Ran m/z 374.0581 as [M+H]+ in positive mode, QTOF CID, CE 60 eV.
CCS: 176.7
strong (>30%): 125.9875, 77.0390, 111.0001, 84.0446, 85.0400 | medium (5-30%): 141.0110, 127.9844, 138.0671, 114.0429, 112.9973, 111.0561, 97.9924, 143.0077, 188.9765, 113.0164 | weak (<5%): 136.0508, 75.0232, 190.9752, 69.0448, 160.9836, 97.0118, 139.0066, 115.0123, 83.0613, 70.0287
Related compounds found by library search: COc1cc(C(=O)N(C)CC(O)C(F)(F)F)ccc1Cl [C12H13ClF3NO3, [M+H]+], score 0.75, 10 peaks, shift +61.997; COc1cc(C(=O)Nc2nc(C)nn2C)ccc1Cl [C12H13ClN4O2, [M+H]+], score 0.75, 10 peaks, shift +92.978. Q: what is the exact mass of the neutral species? 373.0499. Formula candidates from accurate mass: C14H16ClN3O5S (+2.4 ppm), C20H11ClF3NO (+7.2 ppm), C10H12ClN9O3S (+9.6 ppm); 158 CHNOPSFCl formulas within 10 ppm. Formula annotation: C14H16ClN3O5S. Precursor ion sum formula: C14H17ClN3O5S+. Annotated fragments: 188.9765 C7H6ClO2S+, 138.0671 C6H8N3O+, 114.0429 C4H6N2O2+, 111.0561 C5H7N2O+, 111.0001 C6H4Cl+, 85.0400 C3H5N2O+, 84.0446 C4H6NO+, 77.0390 C6H5+. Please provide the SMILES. COc1ccc(Cl)c(S(=O)(=O)N2CCOC(c3nnc(C)o3)C2)c1.
